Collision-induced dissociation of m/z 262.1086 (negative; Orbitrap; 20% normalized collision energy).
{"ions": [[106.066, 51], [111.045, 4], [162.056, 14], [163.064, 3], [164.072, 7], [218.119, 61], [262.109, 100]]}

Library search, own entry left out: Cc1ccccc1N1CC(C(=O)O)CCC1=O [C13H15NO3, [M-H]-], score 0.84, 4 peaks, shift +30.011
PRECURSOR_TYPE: [M-H]-
Theoretical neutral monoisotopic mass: 263.1158
Formulas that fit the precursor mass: C14H17NO4 (+0.5 ppm), C7H17N7O2S (-2.2 ppm), C11H18FNO5 (-3.9 ppm); 8 CHNOPSFCl formulas within 5 ppm
Assigned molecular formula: C14H17NO4
Write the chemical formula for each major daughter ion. 218.119 C13H16NO2-, 164.072 C9H10NO2-, 162.056 C9H8NO2-, 111.045 C6H7O2-, 106.066 C7H8N-
State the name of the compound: 3-[2-(cyclopropylmethoxy)acetamido]-4-methylbenzoic acid
SMILES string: Cc1ccc(C(=O)O)cc1NC(=O)COCC1CC1
